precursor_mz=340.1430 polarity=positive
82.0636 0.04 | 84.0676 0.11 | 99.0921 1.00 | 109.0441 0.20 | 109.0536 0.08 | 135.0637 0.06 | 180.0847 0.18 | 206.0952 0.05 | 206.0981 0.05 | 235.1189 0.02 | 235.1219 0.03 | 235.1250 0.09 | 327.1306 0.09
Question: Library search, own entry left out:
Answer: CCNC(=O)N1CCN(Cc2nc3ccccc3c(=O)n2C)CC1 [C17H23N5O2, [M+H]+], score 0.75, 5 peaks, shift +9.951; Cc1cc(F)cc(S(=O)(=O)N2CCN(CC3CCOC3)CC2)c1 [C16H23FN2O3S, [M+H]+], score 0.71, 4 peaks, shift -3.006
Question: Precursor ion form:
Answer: [M+Na]+
Question: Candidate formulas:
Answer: C17H20FN3O2 (-0.6 ppm), C9H24FN5O4S (+1.5 ppm), C12H23F4N3S (-3.5 ppm), C12H20F5N3O (+3.6 ppm); 30 CHNOPSFCl formulas within 10 ppm
Question: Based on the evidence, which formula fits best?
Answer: C17H20FN3O2
Question: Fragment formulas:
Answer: 235.1250 C13H16FN2O+, 206.0981 C12H13FNO+, 135.0637 C6H10NNaO+, 109.0441 C7H6F+, 99.0921 C5H11N2+, 84.0676 C4H8N2+, 82.0636 C3H9NNa+
Question: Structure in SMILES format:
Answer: Cc1cc(CN2CCN(C(=O)Cc3ccc(F)cc3)CC2)no1
Question: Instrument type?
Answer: Bruker timsTOF Pro 2
Question: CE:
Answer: 40 eV
Question: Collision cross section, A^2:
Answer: 169.7
